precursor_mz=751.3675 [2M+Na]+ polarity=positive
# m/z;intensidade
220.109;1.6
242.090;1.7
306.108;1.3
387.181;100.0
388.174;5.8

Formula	C21H24N4O2
Groups	amide, lactam, benzene ring, pyrazole
Smiles	Cc1c(C2CC2)n[nH]c1NC(=O)C1CC(=O)N(c2ccc3c(c2)CCC3)C1
Name	N-(3-cyclopropyl-4-methyl-1H-pyrazol-5-yl)-1-(2,3-dihydro-1H-inden-5-yl)-5-oxopyrrolidine-3-carboxamide
Instrument	Bruker timsTOF Pro 2
Collision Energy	60 eV
Ccs	278.9
